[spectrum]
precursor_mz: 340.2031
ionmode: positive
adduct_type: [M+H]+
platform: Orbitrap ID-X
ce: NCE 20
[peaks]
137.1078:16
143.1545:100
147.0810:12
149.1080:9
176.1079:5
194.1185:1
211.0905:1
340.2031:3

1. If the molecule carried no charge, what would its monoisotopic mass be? 339.1958
2. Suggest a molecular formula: C17H26FN3O3
3. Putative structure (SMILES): COc1cc(F)c(NC(=O)N2CCCN(C(C)C)CC2)cc1OC
